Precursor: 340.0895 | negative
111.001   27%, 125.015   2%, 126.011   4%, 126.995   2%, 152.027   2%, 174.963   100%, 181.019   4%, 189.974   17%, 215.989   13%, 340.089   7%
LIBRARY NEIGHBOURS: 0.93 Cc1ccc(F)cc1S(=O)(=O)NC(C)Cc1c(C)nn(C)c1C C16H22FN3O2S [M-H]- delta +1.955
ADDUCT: [M-H]-
NEUTRAL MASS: 341.0965
CANDIDATE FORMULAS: C15H20ClN3O2S (+0.9 ppm), C11H18F3N5S2 (+3.5 ppm), C11H18F2N3O5P (+4.6 ppm), C8H16F5N5O2S (+6.7 ppm), C11H16N7O4P (-9.9 ppm); 81 CHNOPSFCl formulas within 10 ppm
FORMULA: C15H20ClN3O2S
SMILES: Cc1nn(C)c(C)c1CC(C)NS(=O)(=O)c1ccc(Cl)cc1
INSTRUMENT: Bruker timsTOF Pro 2
COLLISION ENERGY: 40 eV
CCS: 174.3
